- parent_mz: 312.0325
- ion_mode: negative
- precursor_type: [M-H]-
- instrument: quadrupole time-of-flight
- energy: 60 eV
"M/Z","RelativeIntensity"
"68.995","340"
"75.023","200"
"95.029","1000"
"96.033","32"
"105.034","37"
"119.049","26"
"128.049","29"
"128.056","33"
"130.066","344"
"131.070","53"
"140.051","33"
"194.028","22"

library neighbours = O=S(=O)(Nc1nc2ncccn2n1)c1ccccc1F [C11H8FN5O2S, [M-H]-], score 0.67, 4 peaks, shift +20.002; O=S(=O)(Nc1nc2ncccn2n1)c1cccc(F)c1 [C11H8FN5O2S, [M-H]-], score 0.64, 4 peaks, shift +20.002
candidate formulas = C11H11F4NO3S (+0.6 ppm), C11H8F5NO4 (+7.8 ppm), C11H11N3O6S (+9.3 ppm); 66 CHNOPSFCl formulas within 10 ppm
formula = C11H11F4NO3S
fragments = 95.029 C6H4F-; 75.023 C6H3-; 68.995 CF3-
rdbe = 5
smiles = O=S(=O)(NC1(C(F)(F)F)CCOC1)c1ccccc1F
